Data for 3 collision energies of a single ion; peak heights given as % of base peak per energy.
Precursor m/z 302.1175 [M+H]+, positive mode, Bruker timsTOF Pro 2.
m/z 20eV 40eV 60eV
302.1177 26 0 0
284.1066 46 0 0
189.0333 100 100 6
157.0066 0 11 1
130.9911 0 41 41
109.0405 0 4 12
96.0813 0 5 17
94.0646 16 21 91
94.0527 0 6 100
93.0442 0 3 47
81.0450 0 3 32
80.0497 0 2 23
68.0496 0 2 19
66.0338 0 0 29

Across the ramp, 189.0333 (C6H9N2O3S+) is the base peak at the low end and 94.0527 (C5H6N2+) at the high end.
FORMULA: C12H19N3O4S
SMILES: COCCn1cc(S(=O)(=O)N2CC(O)C3(CC3)C2)cn1
